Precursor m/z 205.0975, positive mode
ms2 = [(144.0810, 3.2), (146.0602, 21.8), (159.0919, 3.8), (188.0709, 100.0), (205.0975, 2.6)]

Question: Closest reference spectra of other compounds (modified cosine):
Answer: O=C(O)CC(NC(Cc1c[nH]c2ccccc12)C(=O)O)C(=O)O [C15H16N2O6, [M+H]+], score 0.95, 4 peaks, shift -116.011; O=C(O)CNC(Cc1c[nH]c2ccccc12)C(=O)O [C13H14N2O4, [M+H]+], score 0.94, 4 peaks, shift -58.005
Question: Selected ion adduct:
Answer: [M+H]+
Question: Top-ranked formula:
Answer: C11H12N2O2
Question: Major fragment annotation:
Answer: 188.0709 C11H10NO2+, 159.0919 C10H11N2+, 144.0810 C10H10N+
Question: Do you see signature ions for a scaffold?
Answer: 159.0919 = tryptophan immonium
Question: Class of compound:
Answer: Organoheterocyclic compounds > Indoles and derivatives > Indolyl carboxylic acids and derivatives
Question: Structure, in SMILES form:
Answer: NC(Cc1c[nH]c2ccccc12)C(=O)O
Question: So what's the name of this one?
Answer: tryptophan
Question: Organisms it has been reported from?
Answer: Atractylodes lancea, Solanum lycopersicum and others
Question: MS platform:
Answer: Orbitrap ID-X
Question: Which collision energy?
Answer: 15% (normalized)
